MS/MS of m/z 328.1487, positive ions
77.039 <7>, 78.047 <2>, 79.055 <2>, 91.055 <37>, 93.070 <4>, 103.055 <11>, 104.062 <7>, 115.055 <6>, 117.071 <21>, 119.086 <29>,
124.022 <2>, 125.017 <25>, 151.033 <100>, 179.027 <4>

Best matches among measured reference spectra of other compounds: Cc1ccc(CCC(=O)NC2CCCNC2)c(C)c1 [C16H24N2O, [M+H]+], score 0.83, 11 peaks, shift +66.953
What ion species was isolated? [M+H]+
What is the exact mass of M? 327.1405
What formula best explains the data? C18H21N3OS
Substructures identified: amide, benzene ring, imidazole, thiazole
Please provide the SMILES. Cc1cn2cc(CC(=O)N(C)C(C)c3ccccc3C)nc2s1
Which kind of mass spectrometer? Bruker timsTOF Pro 2
Which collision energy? 60 eV
Collision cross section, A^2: 181.8
